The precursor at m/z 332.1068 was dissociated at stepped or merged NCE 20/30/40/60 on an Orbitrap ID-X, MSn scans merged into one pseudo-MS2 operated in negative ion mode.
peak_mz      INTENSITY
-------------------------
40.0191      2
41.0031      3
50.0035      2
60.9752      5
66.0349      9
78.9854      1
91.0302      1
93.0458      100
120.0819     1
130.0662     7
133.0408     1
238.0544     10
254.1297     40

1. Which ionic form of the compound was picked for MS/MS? [M-H]-
2. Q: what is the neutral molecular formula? C16H19N3O3S
3. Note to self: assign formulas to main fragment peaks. 254.1297 C15H16N3O-, 238.0544 C11H12NO3S-, 130.0662 C9H8N-, 93.0458 C5H5N2-, 60.9752 CHOS-
4. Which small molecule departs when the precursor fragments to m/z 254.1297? CH2O2S
5. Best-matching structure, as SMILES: Cc1ccc(C)c(N(CC(=O)Nc2cccnc2)S(C)(=O)=O)c1
